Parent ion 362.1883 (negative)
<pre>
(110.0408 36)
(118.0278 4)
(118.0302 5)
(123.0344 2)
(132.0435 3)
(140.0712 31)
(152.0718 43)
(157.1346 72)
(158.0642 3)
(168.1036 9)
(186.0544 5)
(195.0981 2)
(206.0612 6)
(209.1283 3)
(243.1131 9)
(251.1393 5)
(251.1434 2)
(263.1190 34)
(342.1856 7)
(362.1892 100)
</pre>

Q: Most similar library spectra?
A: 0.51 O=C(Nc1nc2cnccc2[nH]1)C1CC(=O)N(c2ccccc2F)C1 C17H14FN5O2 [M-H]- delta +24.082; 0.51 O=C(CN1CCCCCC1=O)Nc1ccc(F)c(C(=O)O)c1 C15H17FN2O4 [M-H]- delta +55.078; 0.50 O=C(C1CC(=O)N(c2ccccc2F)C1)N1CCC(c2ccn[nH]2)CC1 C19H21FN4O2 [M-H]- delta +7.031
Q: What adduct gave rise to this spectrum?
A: [M-H]-
Q: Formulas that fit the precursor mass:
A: C19H26FN3O3 (-0.7 ppm), C14H29N5O4S (+4.3 ppm), C17H31FNO4P (-5.2 ppm), C18H21N9 (+9.9 ppm); 42 CHNOPSFCl formulas within 10 ppm
Q: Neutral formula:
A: C19H26FN3O3
Q: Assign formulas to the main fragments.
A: 342.1856 C19H24N3O3-; 243.1131 C14H15N2O2-; 186.0544 C11H8NO2-; 168.1036 C9H14NO2-; 157.1346 C8H17N2O-; 152.0718 C8H10NO2-; 140.0712 C7H10NO2-; 110.0408 C6H5FN-
Q: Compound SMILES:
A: CCN(CC(=O)NC(C)(C)C)C(=O)C1CC(=O)N(c2ccccc2F)C1
Q: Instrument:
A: Bruker timsTOF Pro 2
Q: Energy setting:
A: 20 eV
Q: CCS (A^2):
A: 190.7
